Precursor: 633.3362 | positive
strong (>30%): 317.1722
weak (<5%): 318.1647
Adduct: [2M+H]+
Formula: C15H20N6O2
Fragments: 317.1722 C15H21N6O2+
Instrument: Bruker timsTOF Pro 2
Collision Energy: 20 eV
Ccs: 233.9
